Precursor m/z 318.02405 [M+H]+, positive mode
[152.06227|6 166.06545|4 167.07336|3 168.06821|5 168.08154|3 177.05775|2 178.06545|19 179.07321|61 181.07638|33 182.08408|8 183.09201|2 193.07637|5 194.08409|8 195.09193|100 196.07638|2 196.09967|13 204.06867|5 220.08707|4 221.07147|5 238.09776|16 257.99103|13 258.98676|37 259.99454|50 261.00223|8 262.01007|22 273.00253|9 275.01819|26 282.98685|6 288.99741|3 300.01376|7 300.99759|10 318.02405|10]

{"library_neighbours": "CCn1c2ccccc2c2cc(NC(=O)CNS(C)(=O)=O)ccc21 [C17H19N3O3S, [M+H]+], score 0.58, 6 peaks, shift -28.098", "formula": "C14H12BrN3O", "fragments": "275.01819 C13H12BrN2+, 262.01007 C12H11BrN2+, 259.99454 C12H9BrN2+, 258.98676 C12H8BrN2+, 195.09193 C13H11N2+, 181.07638 C12H9N2+, 179.07321 C13H9N+, 178.06545 C13H8N+", "groups": "lactam, benzene ring, pyridine, aryl bromide", "smiles": "Nc1ncc(Br)cc1-c1ccc2c(c1)CCNC2=O", "instrument": "Orbitrap ID-X", "collision_energy": "60% (normalized)"}
